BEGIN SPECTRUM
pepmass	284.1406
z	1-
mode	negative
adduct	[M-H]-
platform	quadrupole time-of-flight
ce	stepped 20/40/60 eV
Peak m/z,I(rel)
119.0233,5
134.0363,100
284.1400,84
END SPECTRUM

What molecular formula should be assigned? C16H19N3O2. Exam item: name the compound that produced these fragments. 3-[5-(2-cyclohexylcyclopropyl)-1,2,4-oxadiazol-3-yl]-1,2-dihydropyridin-2-one. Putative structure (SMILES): n1c(-c2ccc[nH]c2=O)noc1C1CC1C1CCCCC1.
